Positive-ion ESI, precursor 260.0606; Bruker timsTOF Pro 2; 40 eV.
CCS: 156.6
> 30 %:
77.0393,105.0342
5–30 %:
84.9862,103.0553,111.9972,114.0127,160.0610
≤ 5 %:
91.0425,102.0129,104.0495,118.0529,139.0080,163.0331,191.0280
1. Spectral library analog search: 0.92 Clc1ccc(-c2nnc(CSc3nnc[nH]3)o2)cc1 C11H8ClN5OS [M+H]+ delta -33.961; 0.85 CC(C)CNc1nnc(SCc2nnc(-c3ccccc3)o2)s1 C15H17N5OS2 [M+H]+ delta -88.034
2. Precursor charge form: [M+H]+
3. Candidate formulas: C7H12ClF2N3O3 (-0.8 ppm), C11H9N5OS (+2.1 ppm), C10H14ClN3OS (-5.0 ppm), C10H13NO5S (+7.3 ppm); 26 CHNOPSFCl formulas within 10 ppm
4. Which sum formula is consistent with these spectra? C11H9N5OS
5. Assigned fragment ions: 118.0529 C7H6N2+, 114.0127 C3H4N3S+, 111.9972 C3H2N3S+, 84.9862 C2HN2S+, 77.0393 C6H5+
6. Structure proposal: c1ccc(-c2nnc(CSc3nnc[nH]3)o2)cc1
